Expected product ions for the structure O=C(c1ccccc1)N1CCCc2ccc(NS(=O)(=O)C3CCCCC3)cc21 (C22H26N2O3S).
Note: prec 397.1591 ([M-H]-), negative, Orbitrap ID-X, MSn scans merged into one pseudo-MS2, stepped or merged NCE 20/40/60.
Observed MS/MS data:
mz = 397.1593, 251.1188, 249.1033, 223.1241, 223.0877, 221.0720, 144.0455, 41.9984
Int. = 47, 50, 100, 4, 16, 26, 7, 8
ion = C22H25N2O3S-, C16H15N2O-, C16H13N2O-, C15H15N2-, C14H11N2O-, C14H9N2O-, C9H6NO-, CNO-
